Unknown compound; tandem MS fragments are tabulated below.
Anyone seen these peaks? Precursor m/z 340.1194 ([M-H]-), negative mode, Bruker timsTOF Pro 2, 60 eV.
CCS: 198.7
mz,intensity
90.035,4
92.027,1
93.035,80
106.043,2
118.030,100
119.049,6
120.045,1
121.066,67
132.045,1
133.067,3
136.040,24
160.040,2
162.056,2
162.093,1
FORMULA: C19H19NO5
NAME: 2-{4-[(5-methyl-3,4-dihydro-2H-1-benzopyran-3-yl)carbamoyl]phenoxy}acetic acid
SMILES: Cc1cccc2c1CC(NC(=O)c1ccc(OCC(=O)O)cc1)CO2
